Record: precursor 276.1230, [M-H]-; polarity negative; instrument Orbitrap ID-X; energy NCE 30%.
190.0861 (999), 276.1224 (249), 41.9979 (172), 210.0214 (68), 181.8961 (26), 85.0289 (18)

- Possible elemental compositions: C16H20FNS (+0.8 ppm), C8H16FN7O3 (+1.5 ppm), C15H19NO4 (-4.1 ppm); 9 CHNOPSFCl formulas within 5 ppm
- Identify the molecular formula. C15H19NO4
- Assign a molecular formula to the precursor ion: C15H18NO4-
- Which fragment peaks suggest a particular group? 41.9979 = cyanate
- Structural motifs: carboxylic acid; amide; benzene ring
- Give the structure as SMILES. C(=O)(O)C(C)CNC(=O)c1cccc(C2CCOC2)c1
